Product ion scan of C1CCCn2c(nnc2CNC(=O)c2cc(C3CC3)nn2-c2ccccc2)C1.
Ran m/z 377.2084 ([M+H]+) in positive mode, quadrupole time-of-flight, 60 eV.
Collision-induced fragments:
m/z 211.088[100];150.103[26];168.069[14];155.063[11];96.057[11];116.052[10];182.085[10];96.082[8];143.074[7];129.070[6];138.104[6];156.081[6];143.061[5];128.063[4];117.059[4];130.067[4];142.053[4];89.040[3];77.040[3];154.066[3].
